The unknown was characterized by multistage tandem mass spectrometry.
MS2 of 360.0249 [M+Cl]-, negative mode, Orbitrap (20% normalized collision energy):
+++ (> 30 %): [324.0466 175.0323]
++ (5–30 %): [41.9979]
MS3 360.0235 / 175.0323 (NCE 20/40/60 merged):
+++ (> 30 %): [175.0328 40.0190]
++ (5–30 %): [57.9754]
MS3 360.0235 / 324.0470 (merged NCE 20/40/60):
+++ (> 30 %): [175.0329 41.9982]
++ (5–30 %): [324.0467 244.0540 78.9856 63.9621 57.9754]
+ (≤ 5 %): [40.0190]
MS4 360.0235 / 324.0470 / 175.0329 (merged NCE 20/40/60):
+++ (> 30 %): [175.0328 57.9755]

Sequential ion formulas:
C13H15ClN3O3S2-, minus ClH gives C13H14N3O3S2-, minus C4H7NO3S gives C9H7N2S-
- Formula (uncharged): C13H15N3O3S2
- Output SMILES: CS(=O)(=O)CCNC(=O)Nc1cc(-c2ccccc2)ns1
